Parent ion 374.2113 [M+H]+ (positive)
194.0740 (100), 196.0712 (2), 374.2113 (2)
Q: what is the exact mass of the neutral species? 373.2033. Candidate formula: C20H28ClN5. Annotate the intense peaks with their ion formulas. 194.0740 C11H13ClN+. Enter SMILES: CC(C)c1nc2n(n1)CC(NCc1c(Cl)cccc1N1CCCC1)CC2. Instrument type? Bruker timsTOF Pro 2. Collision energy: 20 eV. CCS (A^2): 187.4.
